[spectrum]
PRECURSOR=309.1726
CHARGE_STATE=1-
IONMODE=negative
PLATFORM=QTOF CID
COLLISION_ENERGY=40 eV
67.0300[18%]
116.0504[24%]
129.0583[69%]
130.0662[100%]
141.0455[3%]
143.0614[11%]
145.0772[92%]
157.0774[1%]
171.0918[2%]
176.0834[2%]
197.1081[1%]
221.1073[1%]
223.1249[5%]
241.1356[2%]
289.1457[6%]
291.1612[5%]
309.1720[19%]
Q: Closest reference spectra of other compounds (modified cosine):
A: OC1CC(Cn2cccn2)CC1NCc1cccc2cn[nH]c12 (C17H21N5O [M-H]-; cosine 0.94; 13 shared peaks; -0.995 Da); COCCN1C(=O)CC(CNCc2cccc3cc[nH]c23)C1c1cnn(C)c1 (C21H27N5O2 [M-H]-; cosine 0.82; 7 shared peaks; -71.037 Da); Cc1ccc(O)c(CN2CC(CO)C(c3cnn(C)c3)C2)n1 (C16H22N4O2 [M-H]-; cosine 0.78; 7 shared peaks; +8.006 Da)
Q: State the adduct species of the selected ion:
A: [M-H]-
Q: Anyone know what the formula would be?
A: C18H22N4O
Q: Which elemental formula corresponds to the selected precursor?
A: C18H21N4O-
Q: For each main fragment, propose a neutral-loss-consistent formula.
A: 145.0772 C9H9N2-; 130.0662 C9H8N-; 129.0583 C9H7N-
Q: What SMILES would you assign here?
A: OC1CC(Cn2cccn2)CC1NCc1cccc2cc[nH]c12
